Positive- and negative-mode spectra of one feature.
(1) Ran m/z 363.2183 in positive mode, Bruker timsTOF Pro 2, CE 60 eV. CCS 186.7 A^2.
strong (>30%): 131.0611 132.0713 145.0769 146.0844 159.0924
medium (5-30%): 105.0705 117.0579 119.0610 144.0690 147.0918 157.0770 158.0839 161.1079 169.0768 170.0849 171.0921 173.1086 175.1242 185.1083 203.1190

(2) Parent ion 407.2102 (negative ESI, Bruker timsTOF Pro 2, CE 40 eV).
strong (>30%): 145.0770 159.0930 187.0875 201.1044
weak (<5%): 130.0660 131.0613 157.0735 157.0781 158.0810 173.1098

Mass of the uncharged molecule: 362.2110 from 363.2183 as [M+H]+; 362.2120 from 407.2102 as [M+HCOO]-.
1. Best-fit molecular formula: C22H26N4O
2. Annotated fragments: from the [M+HCOO]- precursor, 201.1044 C12H13N2O-, 187.0875 C11H11N2O-, 159.0930 C10H11N2-, 157.0781 C10H9N2-, 145.0770 C9H9N2-
3. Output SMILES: CCCc1nc2ccccc2n1CC(O)Cn1cnc2cc(C)c(C)cc21
